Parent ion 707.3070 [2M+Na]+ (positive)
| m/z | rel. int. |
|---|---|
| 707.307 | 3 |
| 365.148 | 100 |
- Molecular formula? C19H22N2O4
- Instrument: Bruker timsTOF Pro 2
- Collision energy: 20 eV
- CCS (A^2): 267.6
